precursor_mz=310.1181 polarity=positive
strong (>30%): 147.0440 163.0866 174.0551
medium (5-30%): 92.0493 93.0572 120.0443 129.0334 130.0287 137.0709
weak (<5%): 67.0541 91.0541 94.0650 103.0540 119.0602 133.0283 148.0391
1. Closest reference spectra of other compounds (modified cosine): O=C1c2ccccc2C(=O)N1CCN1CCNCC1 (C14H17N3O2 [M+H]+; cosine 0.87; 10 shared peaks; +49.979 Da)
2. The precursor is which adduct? [M+H]+
3. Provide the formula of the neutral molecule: C17H15N3O3
4. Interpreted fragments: 174.0551 C10H8NO2+, 163.0866 C9H11N2O+, 137.0709 C7H9N2O+, 130.0287 C8H4NO+, 129.0334 C9H5O+, 120.0443 C7H6NO+, 93.0572 C6H7N+, 92.0493 C6H6N+
5. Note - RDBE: 12
6. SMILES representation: O=C1c2ccccc2C(=O)N1CCn1nc(C2CC2)ccc1=O
7. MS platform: Orbitrap ID-X
8. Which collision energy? NCE 60%
